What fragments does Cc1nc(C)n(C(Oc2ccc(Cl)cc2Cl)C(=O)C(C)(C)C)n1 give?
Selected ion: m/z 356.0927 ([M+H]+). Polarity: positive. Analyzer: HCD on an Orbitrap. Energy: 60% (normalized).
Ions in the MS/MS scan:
41.0384,19 <C3H5+>
55.0540,14 <C4H7+>
57.0696,87 <C4H9+>
69.0695,82 <C5H9+>
70.0773,29 <C5H10+>
98.0710,10 <C4H8N3+>
110.0709,26 <C5H8N3+>
111.0788,13 <C5H9N3+>
132.9604,62 <C5H3Cl2+>
138.0660,50 <C6H8N3O+>
160.9554,100 <C6H3Cl2O+>
174.9713,21 <C7H5Cl2O+>
